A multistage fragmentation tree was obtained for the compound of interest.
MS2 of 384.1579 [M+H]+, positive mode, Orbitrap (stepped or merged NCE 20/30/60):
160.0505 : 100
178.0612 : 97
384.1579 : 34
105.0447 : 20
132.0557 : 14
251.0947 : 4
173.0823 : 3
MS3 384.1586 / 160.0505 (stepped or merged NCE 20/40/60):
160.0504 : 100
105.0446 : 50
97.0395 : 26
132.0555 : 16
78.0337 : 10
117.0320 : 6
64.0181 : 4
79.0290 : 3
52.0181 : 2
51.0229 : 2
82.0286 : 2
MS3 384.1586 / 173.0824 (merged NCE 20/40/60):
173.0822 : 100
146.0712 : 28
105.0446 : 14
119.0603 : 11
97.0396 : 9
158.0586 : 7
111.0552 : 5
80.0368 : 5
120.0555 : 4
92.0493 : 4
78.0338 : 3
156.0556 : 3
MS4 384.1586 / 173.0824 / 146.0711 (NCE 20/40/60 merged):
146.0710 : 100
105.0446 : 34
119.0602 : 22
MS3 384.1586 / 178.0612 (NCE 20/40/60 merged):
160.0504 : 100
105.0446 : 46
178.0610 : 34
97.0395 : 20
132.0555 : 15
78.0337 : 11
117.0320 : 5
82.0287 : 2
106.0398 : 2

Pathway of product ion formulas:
C20H23ClN5O+, minus C12H17ClN2 gives C8H6N3O+
C20H23ClN5O+, minus C11H14ClNO gives C9H9N4+, minus CHN gives C8H8N3+
Give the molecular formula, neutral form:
C20H22ClN5O
Elucidated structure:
Cc1ccc(Cl)cc1N1CCC(CNC(=O)c2c(C)nn3cccnc23)C1
